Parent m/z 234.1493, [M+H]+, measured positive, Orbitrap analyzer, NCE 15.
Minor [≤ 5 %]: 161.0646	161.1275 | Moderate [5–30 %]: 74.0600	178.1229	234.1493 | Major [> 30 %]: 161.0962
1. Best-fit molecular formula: C14H19NO2
2. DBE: 6
3. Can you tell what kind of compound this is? Benzenoids / Tetralins
4. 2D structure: CCC(=O)NC1CCc2cccc(OC)c2C1
5. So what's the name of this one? 8-M-PDOT
